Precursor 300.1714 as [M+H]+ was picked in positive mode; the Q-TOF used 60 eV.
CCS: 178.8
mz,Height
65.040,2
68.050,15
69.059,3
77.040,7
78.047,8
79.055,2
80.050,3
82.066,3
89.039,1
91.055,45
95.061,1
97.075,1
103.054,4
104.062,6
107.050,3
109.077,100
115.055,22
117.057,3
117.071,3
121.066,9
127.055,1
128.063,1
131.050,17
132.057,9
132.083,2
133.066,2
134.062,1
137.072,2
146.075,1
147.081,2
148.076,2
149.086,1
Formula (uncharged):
C17H21N3O2
Connectivity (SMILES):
COc1cccc(C2CC2NC(=O)Cc2c(C)n[nH]c2C)c1
